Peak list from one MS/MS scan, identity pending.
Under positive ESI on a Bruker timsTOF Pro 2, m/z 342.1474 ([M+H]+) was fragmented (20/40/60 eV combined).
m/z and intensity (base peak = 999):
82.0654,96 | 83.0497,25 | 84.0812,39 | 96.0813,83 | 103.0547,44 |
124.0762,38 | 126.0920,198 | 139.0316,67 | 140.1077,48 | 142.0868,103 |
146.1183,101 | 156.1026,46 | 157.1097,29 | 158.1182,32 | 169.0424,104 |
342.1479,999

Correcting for [M+H]+, the parent compound comes out at 342.1474 - 1.0073 = 341.1401 Da.
Accurate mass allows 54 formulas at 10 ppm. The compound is C17H24ClNO4 (+2.2 ppm, 6 rings plus double bonds).
Main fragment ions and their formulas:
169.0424 C9H10ClO+, loss of C8H15NO3
146.1183 C7H16NO2+, loss of C10H9ClO2
142.0868 C7H12NO2+, loss of C10H13ClO2
126.0920 C7H12NO+, loss of C10H13ClO3
82.0654 C5H8N+, loss of C12H17ClO4
Formula C17H24ClNO4 - structure COCC1(CO)CCN(C(=O)COc2cc(C)c(Cl)c(C)c2)C1.
